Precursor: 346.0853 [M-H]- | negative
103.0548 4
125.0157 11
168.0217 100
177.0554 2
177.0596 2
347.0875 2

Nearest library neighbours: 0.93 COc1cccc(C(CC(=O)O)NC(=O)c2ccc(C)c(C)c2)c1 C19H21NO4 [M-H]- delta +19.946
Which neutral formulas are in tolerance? C18H18ClNO4 (+0.4 ppm), C14H11F2N7O2 (-4.8 ppm), C17H13N7S (-7.9 ppm), C9H19FN3O8P (+9.2 ppm), C15H22ClNO4S (-9.3 ppm); 89 CHNOPSFCl formulas within 10 ppm
Formula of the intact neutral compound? C18H18ClNO4
Fragment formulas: 168.0217 C8H7ClNO-; 125.0157 C7H6Cl-; 103.0548 C8H7-
Compound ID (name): 3-[(4-chloro-2-methylphenyl)formamido]-3-(3-methoxyphenyl)propanoic acid
Compound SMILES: c1cc(C(=O)NC(CC(=O)O)c2cccc(OC)c2)c(C)cc1Cl
MS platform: Bruker timsTOF Pro 2
Energy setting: 40 eV
Collision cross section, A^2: 185.5
